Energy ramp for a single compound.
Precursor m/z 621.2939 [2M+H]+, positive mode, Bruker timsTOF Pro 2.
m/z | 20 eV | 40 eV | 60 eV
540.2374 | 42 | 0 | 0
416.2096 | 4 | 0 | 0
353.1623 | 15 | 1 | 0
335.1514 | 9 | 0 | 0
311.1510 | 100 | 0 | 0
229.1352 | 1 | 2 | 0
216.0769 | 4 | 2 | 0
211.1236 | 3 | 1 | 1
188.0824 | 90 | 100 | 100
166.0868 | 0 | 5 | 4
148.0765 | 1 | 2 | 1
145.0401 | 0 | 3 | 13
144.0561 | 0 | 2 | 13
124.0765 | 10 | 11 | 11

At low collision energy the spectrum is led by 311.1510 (C17H19N4O2+); at high energy, 188.0824 (C10H10N3O+) takes over.
1. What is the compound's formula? C17H18N4O2
2. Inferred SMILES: Cn1cccc1C1COCCN1C(=O)c1n[nH]c2ccccc12
